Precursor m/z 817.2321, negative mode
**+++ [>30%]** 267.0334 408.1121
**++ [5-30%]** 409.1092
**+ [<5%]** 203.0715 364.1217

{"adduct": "[2M-H]-", "formula": "C19H23NO7S", "rdbe": "9", "smiles": "C1CCCC(C(=O)O)N(S(=O)(=O)c2ccc3oc(C(=O)OCC)c(C)c3c2)C1", "instrument": "Bruker timsTOF Pro 2", "collision_energy": "stepped 20/40/60 eV", "ccs": "265.4"}
